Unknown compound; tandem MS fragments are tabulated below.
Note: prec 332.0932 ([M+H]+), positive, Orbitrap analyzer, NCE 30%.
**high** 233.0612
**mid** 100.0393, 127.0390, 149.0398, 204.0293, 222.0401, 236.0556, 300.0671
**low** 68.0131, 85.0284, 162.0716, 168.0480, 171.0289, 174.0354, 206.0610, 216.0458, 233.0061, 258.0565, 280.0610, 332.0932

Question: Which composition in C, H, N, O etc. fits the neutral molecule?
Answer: C17H14FNO5
Question: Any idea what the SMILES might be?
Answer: COC(=O)C1=C(N)Oc2cc(C)oc(=O)c2C1c1ccccc1F
